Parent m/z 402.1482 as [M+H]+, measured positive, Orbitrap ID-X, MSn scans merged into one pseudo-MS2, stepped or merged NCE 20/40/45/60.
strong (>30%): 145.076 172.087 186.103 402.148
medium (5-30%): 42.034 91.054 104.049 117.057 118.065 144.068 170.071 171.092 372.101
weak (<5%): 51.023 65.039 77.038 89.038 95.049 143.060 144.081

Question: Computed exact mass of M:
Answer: 401.1409
Question: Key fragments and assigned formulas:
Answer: 186.103 C11H12N3+; 172.087 C10H10N3+; 171.092 C11H11N2+; 145.076 C9H9N2+; 144.068 C9H8N2+; 118.065 C8H8N+; 91.054 C7H7+; 42.034 C2H4N+
Question: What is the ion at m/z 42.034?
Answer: C2H4N+
Question: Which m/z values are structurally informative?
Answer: 91.054 = benzyl/tropylium; 77.038 = phenyl
Question: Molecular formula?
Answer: C20H23N3O4S
Question: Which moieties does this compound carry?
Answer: methoxy, sulfonamide, benzene ring, imidazole
Question: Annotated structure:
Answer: COc1cc(S(=O)(=O)NC(C)c2ccc(-n3ccnc3)cc2)c(OC)cc1C
